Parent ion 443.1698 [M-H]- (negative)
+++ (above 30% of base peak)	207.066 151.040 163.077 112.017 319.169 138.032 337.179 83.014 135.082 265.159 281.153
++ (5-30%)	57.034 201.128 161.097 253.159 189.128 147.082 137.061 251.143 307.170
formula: C24H28O8
fragments: 207.066 C11H11O4-; 163.077 C10H11O2-; 151.040 C8H7O3-
smiles: CC1OC2OC(=O)C3(C)CC4=C(CO)C5=C(CC(=O)C4(C)C(C1=O)C23)C(C)(C)OC(=O)C5
name: Purpurogenolide E
reported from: Penicillium purpurogenum
instrument: Orbitrap ID-X
collision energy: NCE 45
